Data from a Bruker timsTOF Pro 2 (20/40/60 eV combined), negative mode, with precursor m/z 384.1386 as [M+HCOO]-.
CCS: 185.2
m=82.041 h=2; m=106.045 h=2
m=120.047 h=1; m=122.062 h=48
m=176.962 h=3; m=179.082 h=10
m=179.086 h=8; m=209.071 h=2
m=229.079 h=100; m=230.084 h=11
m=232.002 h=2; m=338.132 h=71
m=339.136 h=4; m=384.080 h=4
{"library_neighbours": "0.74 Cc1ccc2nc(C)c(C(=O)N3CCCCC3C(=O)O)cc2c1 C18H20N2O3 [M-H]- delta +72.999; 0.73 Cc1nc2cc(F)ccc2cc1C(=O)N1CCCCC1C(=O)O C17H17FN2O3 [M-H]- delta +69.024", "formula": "C16H19F2N3O3", "fragments": "338.132 C16H18F2N3O3-; 229.079 C10H11F2N2O2-; 179.082 C9H11N2O2-", "neutral_losses": "CH2O2 (formic acid from the adduct) to 338.132", "groups": "urea, benzene ring", "smiles": "Cc1noc(C)c1CN(C)C(=O)NCc1cccc(OC(F)F)c1"}
